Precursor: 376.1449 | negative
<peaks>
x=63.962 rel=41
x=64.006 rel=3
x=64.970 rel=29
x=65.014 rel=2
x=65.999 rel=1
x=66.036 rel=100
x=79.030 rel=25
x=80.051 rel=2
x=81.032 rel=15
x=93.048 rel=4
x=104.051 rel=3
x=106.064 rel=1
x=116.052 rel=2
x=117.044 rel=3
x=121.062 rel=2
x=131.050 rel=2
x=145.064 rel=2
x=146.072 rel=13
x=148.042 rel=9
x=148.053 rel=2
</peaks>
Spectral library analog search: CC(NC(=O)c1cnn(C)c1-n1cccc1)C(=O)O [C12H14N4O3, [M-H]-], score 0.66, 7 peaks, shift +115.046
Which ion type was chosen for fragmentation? [M-H]-
MolecularFormula: C17H23N5O3S
Formula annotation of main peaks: 146.072 C8H8N3-, 79.030 C4H3N2-, 66.036 C4H4N-, 64.970 HO2S-, 63.962 O2S-
Structure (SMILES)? Cn1ncc(C(=O)N2CC(S(=O)(=O)NC3CCCC3)C2)c1-n1cccc1
Which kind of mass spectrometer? Bruker timsTOF Pro 2
Which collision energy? 60 eV
Collision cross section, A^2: 193.9
